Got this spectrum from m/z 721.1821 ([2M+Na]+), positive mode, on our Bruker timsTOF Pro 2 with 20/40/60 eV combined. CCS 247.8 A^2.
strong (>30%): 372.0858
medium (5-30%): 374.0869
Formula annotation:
C15H18F3NO3S
